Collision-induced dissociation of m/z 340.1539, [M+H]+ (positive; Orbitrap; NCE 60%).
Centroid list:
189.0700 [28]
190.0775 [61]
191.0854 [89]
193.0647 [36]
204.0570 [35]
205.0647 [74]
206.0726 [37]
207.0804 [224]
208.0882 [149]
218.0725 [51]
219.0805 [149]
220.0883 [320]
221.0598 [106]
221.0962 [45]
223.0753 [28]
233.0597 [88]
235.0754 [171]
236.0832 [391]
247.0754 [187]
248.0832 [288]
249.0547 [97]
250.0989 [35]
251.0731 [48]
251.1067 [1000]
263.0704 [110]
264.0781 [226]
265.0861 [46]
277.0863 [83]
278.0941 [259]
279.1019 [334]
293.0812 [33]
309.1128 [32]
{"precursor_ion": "C20H22NO4+", "fragments": "279.1019 C18H15O3+; 251.1067 C17H15O2+; 236.0832 C16H12O2+", "formula": "C20H21NO4", "rdbe": "11", "smiles": "COc1cc2c(cc1OC)-c1c3c(cc4c1C(C2)N(C)CC4)OCO3", "name": "L-dicentrine", "reported_from": "Stephania pierrei, Stephania abyssinica, Ocotea leucoxylon and 24 more"}
